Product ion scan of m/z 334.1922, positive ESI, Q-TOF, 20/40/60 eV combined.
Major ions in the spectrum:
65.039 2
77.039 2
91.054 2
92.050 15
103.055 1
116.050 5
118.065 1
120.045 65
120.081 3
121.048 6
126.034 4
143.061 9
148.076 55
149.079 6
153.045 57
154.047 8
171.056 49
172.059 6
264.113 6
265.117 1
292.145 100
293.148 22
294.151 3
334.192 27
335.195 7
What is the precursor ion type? [M+H]+
Which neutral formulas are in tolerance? C21H23N3O (+2.4 ppm), C19H28NO2P (-2.5 ppm), C18H27N3OS (-7.7 ppm), C14H28N3O4P (+9.5 ppm); 26 CHNOPSFCl formulas within 10 ppm
Which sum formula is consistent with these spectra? C21H23N3O
Loss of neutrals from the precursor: C3H6 (propene) to 292.145
Output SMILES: C(#N)c1ccc2c(c1)N(C(=O)c1ccc(N(CC)C(C)C)cc1)CC2
